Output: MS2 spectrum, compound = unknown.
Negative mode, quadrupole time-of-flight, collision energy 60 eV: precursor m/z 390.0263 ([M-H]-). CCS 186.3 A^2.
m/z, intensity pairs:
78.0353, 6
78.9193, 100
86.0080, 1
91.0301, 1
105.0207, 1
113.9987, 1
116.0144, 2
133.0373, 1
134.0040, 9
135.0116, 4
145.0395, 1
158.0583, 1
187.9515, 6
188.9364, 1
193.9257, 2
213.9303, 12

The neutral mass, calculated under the [M-H]- assumption, is 390.0263 + 1.0073 = 391.0336 Da.
The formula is C17H15BrFN3O2 (+1.0 ppm, RDBE 11).
Top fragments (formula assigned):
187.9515 C6H4BrFN-, loss of C11H10N2O2
134.0040 C7HFNO-, loss of C10H13BrN2O
78.9193 Br-, loss of C17H14FN3O2; bromide
78.0353 C5H4N-, loss of C12H10BrFN2O2
Output: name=N-(4-bromo-3-fluorophenyl)-6-(pyrrolidine-1-carbonyl)pyridine-2-carboxamide; formula=C17H15BrFN3O2; smiles=N(C(=O)c1cccc(C(=O)N2CCCC2)n1)c1ccc(Br)c(F)c1
